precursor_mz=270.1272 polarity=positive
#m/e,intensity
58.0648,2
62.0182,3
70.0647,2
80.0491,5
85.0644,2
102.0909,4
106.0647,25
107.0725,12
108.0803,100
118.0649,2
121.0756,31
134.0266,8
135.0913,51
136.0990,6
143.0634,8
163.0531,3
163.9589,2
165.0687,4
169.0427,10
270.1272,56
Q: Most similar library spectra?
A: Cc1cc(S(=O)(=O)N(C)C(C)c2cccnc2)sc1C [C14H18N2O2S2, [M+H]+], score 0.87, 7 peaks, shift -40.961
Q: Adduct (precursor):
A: [M+H]+
Q: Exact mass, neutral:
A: 269.1198
Q: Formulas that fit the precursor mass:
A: C12H19N3O2S (+0.5 ppm), C10H13F2N7 (-0.5 ppm), C12H16F5N (-1.4 ppm), C10H21FNO4P (+2.6 ppm), C7H20ClN7S (+3.6 ppm); 10 CHNOPSFCl formulas within 5 ppm
Q: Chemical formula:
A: C12H19N3O2S
Q: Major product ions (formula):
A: 135.0913 C8H11N2+; 121.0756 C7H9N2+; 108.0803 C7H10N+; 107.0725 C7H9N+; 106.0647 C7H8N+
Q: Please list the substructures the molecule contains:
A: sulfonamide; pyridine; pyrrolidine
Q: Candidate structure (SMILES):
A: CC(c1cccnc1)N(C)S(=O)(=O)N1CCCC1
Q: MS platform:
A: Orbitrap ID-X
Q: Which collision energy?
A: 30% (normalized)
